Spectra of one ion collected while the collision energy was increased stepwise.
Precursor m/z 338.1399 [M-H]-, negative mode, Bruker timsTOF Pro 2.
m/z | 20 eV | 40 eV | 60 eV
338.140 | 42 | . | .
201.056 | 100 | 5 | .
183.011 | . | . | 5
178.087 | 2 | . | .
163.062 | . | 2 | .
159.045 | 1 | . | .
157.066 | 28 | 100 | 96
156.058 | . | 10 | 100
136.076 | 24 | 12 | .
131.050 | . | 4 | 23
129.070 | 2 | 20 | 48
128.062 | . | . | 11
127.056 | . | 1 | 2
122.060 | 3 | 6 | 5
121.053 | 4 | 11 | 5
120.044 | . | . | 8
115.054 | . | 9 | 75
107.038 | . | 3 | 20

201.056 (C12H9O3-) is most intense at low collision energy but is overtaken by 156.058 (C11H8O-) at high collision energy.
Annotate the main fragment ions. 201.056 C12H9O3-, 157.066 C11H9O-, 156.058 C11H8O-, 136.076 C8H10NO-, 131.050 C9H7O-, 129.070 C10H9-, 128.062 C10H8-, 115.054 C9H7-. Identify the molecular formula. C20H21NO4. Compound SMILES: c1cccc2c1CC(CC(=O)N(C)c1ccccc1OC)(C(=O)O)C2.
